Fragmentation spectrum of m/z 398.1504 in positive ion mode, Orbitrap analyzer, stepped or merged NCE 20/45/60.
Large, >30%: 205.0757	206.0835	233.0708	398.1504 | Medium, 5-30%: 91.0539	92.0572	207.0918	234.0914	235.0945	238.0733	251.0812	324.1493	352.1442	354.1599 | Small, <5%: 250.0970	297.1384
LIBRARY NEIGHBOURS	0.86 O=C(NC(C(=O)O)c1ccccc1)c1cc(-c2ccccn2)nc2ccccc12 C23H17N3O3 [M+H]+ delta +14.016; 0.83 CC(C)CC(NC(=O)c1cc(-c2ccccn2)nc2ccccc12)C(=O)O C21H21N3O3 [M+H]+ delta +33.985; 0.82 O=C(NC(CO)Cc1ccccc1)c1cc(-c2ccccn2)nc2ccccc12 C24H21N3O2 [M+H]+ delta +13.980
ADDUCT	[M+H]+
CANDIDATE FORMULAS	C24H19N3O3 (+1.2 ppm), C12H22F2N7O4P (-1.9 ppm), C14H25F5NO4P (-2.5 ppm); 61 CHNOPSFCl formulas within 5 ppm
FORMULA	C24H19N3O3
SMILES	O=C(NC(Cc1ccccc1)C(=O)O)c1cc(-c2ccccn2)nc2ccccc12
